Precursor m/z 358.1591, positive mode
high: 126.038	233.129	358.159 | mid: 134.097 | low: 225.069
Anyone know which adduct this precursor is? [M+H]+. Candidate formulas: C19H23N3O2S (+2.0 ppm), C9H21F2N9O2S (+3.2 ppm), C13H28ClN3O4S (+8.2 ppm), C8H20F5N7O3 (-8.3 ppm), C9H18F3N9O3 (+9.4 ppm); 67 CHNOPSFCl formulas within 10 ppm. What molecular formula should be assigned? C19H23N3O2S. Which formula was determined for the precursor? C19H24N3O2S+. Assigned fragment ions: 233.129 C13H17N2O2+; 225.069 C10H13N2O2S+; 134.097 C9H12N+; 126.038 C6H8NS+. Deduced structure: Cc1cccc(N2CC(C(=O)NC(C)(C)c3nccs3)CC2=O)c1C. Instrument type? Bruker timsTOF Pro 2. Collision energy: 20 eV. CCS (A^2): 178.4.
